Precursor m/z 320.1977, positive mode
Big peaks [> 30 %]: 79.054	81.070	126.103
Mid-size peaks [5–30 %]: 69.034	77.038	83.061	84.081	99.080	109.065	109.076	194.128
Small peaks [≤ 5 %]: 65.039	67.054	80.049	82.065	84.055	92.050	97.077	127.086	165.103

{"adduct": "[M+H]+", "formula": "C17H25N3O3", "groups": "amide; alcohol; piperidine", "smiles": "O=C(N1CCCC(c2noc(C3CC3)n2)C1)C1(O)CCCCC1", "instrument": "Bruker timsTOF Pro 2", "collision_energy": "60 eV", "ccs": "174.3"}
